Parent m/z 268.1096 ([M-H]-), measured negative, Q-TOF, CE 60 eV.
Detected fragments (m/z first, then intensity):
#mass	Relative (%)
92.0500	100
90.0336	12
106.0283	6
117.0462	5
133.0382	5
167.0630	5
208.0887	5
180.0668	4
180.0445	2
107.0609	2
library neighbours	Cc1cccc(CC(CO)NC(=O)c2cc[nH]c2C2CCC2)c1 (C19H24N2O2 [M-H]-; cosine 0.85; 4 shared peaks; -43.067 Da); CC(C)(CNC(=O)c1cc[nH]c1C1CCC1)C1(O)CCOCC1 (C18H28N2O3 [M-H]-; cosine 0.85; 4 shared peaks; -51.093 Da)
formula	C15H15N3O2
smiles	CC(=O)Nc1cccc(C(=O)Nc2ncccc2C)c1
name	3-acetamido-N-(3-methylpyridin-2-yl)benzamide
